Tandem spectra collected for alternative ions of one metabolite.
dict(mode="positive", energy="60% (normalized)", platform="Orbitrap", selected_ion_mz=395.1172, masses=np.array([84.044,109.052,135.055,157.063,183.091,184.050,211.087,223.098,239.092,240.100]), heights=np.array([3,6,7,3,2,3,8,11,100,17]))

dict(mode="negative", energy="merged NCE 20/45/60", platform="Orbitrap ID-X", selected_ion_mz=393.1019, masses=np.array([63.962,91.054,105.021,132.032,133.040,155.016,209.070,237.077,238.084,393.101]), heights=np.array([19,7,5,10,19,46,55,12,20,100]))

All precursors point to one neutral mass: 394.1099 from 395.1172 as [M+H]+, 394.1092 from 393.1019 as [M-H]-.
{"formula": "C20H18N4O3S", "fragments": "from the [M+H]+ precursor, 239.092 C13H11N4O+; 223.098 C13H11N4+", "smiles": "Cc1ccc(S(=O)(=O)c2c(Nc3ccccc3)[nH]n3c(=O)cc(C)nc23)cc1"}
